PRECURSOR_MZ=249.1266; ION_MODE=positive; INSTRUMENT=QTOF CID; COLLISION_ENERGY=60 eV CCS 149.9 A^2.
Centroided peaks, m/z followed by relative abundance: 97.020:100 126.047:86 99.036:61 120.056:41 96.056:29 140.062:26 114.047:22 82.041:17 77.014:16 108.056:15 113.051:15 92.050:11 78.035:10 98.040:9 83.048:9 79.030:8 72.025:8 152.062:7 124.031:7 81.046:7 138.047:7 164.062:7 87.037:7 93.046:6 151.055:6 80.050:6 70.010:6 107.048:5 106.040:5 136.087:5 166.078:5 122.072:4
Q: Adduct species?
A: [M+H]+
Q: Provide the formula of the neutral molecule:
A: C11H13FN6
Q: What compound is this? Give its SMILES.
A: Fc1cnc(N2CCCC(c3nnc[nH]3)C2)nc1
